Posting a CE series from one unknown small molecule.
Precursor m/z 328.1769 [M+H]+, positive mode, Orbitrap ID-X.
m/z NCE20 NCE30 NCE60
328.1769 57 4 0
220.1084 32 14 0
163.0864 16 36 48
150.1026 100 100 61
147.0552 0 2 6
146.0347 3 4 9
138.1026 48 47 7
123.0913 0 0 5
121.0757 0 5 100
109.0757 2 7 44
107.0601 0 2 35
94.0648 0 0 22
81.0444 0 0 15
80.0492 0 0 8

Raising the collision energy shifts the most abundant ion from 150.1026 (C8H12N3+) to 121.0757 (C7H9N2+).
Q: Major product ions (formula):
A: 220.1084 C11H14N3O2+; 163.0864 C9H11N2O+; 150.1026 C8H12N3+; 138.1026 C7H12N3+; 121.0757 C7H9N2+; 109.0757 C6H9N2+; 107.0601 C6H7N2+; 94.0648 C6H8N+
Q: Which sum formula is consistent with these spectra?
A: C17H21N5O2
Q: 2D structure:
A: CC(=O)Nc1cccc(NC(=O)CN2Cc3cn[nH]c3C(C)C2)c1
